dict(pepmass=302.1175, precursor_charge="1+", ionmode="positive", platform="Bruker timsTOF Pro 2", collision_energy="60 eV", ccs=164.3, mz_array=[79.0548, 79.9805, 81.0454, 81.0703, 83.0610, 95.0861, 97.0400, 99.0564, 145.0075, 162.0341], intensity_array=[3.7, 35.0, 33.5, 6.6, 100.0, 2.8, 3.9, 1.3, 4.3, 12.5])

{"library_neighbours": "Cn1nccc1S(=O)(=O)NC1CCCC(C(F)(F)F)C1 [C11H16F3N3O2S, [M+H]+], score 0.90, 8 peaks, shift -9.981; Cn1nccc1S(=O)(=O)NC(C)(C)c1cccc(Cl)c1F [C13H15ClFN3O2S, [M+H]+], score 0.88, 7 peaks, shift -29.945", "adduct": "[M+H]+", "candidate_formulas": "C12H19N3O4S (+2.0 ppm), C12H19F4NOS (-7.1 ppm), C12H20ClN5S (-8.5 ppm); 42 CHNOPSFCl formulas within 10 ppm", "formula": "C12H19N3O4S", "smiles": "Cn1nccc1S(=O)(=O)NC1(CC(=O)O)CCCCC1"}
